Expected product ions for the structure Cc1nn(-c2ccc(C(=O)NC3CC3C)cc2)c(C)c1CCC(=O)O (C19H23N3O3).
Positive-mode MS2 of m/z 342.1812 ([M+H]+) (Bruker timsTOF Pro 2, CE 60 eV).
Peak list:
282.161 3 C17H20N3O+
244.121 12 C14H16N2O2+
184.100 100 C12H12N2+
183.093 15 C12H11N2+
182.085 3 C12H10N2+
169.077 8 C11H9N2+
168.074 5
167.074 3 C12H9N+
156.081 3 C11H10N+
144.082 10 C10H10N+
143.073 11 C10H9N+
142.066 11 C10H8N+
130.066 4 C9H8N+
117.058 3 C8H7N+
115.055 7
Ion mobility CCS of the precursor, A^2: 195.5
